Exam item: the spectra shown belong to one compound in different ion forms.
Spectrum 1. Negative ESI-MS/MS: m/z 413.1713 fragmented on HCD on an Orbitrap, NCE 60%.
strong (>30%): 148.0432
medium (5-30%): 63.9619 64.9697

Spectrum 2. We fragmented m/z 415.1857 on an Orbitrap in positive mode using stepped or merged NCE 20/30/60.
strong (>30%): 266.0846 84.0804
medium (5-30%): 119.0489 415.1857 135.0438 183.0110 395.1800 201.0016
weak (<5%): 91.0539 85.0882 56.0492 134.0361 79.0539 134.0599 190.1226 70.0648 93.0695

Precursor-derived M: 414.1786 from 413.1713 as [M-H]-, 414.1784 from 415.1857 as [M+H]+.
formula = C20H28F2N2O3S
fragments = from the [M+H]+ precursor, 395.1800 C20H28FN2O3S+; 266.0846 C13H16NO3S+; 183.0110 C8H7O3S+; 119.0489 C8H7O+; 84.0804 C5H10N+
smiles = Cc1ccc(S(=O)(=O)N2CCCCC2)cc1C(=O)NCC1CCC(F)(F)CC1
